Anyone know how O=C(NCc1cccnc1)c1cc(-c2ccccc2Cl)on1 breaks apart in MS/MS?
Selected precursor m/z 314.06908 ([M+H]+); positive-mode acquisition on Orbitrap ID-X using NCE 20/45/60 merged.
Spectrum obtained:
strong (>30%): 92.04906 135.05492 314.06915
medium (5-30%): 65.03824 93.05693 138.99414
weak (<5%): 107.05997 110.05967
